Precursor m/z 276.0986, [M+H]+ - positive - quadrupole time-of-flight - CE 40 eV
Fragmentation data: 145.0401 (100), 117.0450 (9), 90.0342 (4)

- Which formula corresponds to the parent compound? C13H13N3O4
- Write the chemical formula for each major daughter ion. 145.0401 C8H5N2O+; 117.0450 C7H5N2+
- SMILES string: O=C(O)C1CN(C(=O)c2cnn3ccccc23)CCO1
- What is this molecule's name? 4-{pyrazolo[1,5-a]pyridine-3-carbonyl}morpholine-2-carboxylic acid
